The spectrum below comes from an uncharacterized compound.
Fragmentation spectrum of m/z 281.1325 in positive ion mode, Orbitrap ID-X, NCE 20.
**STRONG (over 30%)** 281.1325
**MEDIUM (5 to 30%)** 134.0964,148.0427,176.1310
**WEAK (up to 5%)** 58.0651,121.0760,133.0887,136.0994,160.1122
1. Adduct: [M+H]+
2. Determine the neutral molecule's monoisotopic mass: 280.1245
3. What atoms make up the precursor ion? C14H21N2O2S+
4. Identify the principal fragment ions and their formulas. 176.1310 C11H16N2+, 148.0427 C5H10NO2S+, 134.0964 C9H12N+
5. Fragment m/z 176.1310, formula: C11H16N2+
6. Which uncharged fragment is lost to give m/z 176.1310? C3H5O2S
7. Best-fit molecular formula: C14H20N2O2S
8. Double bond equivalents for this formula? 6
9. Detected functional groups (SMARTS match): tertiary amine; sulfonamide; benzene ring; piperazine
10. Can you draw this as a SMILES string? N1(S(=O)(=O)C2CC2)CCN(C)CC1c1ccccc1
